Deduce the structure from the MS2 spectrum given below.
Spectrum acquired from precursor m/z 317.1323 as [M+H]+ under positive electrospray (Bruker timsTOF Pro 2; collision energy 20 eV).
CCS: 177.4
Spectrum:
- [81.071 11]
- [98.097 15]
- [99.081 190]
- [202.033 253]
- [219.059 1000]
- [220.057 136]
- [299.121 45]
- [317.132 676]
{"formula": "C17H20N2O2S", "smiles": "Cc1ccccc1-c1nc(C(=O)NCC2(C)CCCO2)cs1"}
